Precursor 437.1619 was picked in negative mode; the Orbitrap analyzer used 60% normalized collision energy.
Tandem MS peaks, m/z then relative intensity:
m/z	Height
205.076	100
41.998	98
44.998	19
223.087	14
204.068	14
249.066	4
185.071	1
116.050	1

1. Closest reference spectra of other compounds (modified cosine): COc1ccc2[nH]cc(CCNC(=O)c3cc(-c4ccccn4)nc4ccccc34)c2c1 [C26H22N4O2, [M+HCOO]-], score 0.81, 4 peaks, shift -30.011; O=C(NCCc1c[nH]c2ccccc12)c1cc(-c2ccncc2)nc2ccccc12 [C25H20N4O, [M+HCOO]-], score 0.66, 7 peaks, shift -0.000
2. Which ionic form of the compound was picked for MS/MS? [M+HCOO]-
3. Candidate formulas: C25H20N4O (0.0 ppm), C16H26ClFN4O4 (+2.6 ppm), C16H29ClN4O3S (-3.0 ppm), C12H31Cl2N6O2P (+3.5 ppm), C23H25N2O2P (-4.3 ppm); 60 CHNOPSFCl formulas within 5 ppm
4. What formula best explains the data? C25H20N4O
5. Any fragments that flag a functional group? 41.998 = cyanate
6. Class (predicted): Quinolines and derivatives / Quinoline carboxamides
7. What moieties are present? amide; benzene ring; pyridine; indole
8. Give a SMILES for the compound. c1ccc2[nH]cc(CCNC(=O)c3cc(-c4cccnc4)nc4ccccc34)c2c1
